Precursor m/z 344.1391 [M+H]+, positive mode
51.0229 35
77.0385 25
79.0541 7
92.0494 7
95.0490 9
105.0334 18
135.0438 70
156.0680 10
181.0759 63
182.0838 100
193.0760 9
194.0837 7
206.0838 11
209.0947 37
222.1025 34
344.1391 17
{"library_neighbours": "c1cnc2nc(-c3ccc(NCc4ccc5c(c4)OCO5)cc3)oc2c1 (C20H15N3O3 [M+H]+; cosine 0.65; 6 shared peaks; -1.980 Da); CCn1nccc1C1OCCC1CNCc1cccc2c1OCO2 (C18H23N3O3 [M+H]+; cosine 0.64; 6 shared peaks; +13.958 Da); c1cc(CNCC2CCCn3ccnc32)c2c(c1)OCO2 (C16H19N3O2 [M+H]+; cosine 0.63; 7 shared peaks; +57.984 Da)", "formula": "C21H17N3O2", "groups": "aniline nitrogen, benzene ring, imidazole", "smiles": "c1cc(NCc2ccc3c(c2)OCO3)cc(-c2nc3ccccc3[nH]2)c1", "instrument": "Orbitrap ID-X, MSn scans merged into one pseudo-MS2", "collision_energy": "stepped or merged NCE 20/40/45/60"}
